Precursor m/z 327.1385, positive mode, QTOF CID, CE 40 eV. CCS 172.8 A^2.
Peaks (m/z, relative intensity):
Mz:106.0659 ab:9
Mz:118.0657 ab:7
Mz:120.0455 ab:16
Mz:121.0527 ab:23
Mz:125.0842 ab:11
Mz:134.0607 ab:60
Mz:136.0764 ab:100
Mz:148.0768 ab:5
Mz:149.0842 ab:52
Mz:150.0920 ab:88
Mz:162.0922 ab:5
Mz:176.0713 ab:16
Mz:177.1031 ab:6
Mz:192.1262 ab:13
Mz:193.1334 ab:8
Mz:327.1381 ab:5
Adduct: [M+H]+
Formula: C15H22N2O4S
Smiles: COc1ccccc1N1CCN(C(=O)C(C)S(C)(=O)=O)CC1
